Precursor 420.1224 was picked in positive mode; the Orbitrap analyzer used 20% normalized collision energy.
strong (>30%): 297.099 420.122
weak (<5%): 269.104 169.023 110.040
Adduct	[M+H]+
Formula	C22H18ClN5O2
Smiles	CNC(=O)c1ccc(-c2cnc3cnc(C(=O)N(C)c4ccc(Cl)cc4)cn23)cc1
